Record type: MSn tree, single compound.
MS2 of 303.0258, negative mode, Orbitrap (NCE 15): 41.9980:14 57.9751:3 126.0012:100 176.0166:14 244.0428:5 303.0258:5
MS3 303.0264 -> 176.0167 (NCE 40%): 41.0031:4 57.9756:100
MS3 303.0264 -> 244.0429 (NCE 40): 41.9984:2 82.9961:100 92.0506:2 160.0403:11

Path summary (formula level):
C14H11N2O2S2- -(C5H5NOS)-> C9H6NOS-
C14H11N2O2S2- -(CHNS)-> C13H10NO2S-
{"adduct": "[M-H]-", "formula": "C14H12N2O2S2", "smiles": "CC(=O)c1cccc(NC(=S)NC(=O)c2cccs2)c1", "name": "N-[(3-acetylphenyl)carbamothioyl]thiophene-2-carboxamide"}
